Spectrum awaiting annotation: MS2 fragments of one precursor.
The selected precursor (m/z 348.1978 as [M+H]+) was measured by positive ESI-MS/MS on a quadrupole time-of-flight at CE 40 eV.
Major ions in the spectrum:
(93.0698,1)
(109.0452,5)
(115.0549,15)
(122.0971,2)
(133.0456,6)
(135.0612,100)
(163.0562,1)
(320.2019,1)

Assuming [M+H]+, what neutral mass results? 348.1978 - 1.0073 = 347.1905 Da.
Accurate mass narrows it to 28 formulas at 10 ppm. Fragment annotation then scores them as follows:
C20H26FNO3 +2.5 ppm, 100%
C18H23F2N5 -4.7 ppm, 98%
C13H23F2N7O2 +6.9 ppm, 83%
C15H29N3O4S +7.6 ppm, 88%
C18H25F4NO +9.5 ppm, 83%
Annotation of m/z 320.2019 as C19H27FNO2+ requires C20H26FNO3; C18H23F2N5 cannot supply it.
Best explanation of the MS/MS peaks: C20H26FNO3 (+2.5 ppm, RDBE 8).
Product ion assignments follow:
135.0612 C9H8F+, loss of C11H19NO3
133.0456 C9H6F+, loss of C11H21NO3
109.0452 C7H6F+, loss of C13H21NO3; fluorobenzyl
Fragment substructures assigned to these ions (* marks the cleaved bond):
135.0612 *C1(c2ccccc2F)CC1
133.0456 *C1(c2ccccc2F)CC1
Confirmed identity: 3-ethoxy-7-[1-(2-fluorophenyl)cyclopropanecarbonyl]-7-azaspiro[3.5]nonan-1-ol, C20H26FNO3, CCOC1CC(O)C12CCN(C(=O)C1(c3ccccc3F)CC1)CC2
